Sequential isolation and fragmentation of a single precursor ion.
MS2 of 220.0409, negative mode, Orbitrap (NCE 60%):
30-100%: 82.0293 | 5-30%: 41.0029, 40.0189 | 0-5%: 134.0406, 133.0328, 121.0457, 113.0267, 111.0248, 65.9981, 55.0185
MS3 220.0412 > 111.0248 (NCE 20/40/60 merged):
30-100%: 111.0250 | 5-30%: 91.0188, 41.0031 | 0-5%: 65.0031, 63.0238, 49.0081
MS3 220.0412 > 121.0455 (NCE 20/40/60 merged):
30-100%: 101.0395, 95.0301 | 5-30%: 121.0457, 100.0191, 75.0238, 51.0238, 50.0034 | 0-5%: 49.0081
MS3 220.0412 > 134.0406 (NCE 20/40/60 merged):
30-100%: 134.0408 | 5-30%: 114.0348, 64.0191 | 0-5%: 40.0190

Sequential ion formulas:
C11H7FNO3- -(C3H2O3)-> C8H5FN-
Adduct	[M-H]-
Formula	C11H8FNO3
Smiles	c1cc(F)ccc1-c1noc(C)c1C(=O)O
